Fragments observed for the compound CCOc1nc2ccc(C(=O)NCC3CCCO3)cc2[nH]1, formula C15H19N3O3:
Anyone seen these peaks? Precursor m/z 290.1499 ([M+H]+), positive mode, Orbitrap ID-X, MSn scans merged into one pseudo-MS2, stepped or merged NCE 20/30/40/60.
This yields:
```text
51.023   18 <C4H3+>
52.018   2 <C3H2N+>
78.034   27 <C5H4N+>
96.044   4 <C5H6NO+>
105.045   63 <C6H5N2+>
108.044   2 <C6H6NO+>
133.039   11 <C7H5N2O+>
134.047   5 <C7H6N2O+>
135.055   2 <C7H7N2O+>
151.050   41
161.034   100 <C8H5N2O2+>
189.066   28 <C10H9N2O2+>
262.118   24 <C13H16N3O3+>
290.150   20 <C15H20N3O3+>
```
